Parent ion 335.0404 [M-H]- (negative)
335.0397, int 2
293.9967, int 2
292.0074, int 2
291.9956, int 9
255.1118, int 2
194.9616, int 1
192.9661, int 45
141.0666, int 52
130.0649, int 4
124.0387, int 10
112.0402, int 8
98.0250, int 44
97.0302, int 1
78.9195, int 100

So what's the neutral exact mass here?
336.0473
Deduce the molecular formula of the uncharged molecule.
C15H17BrN2O2
Which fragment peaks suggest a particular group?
78.9195 = bromide
Which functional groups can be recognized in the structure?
amide, lactam, benzene ring, aryl bromide
Tentative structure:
CN1CC(C(=O)NC2CCc3c(Br)cccc32)CC1=O
Which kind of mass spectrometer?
Bruker timsTOF Pro 2
Which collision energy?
40 eV
Collision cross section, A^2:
174.4
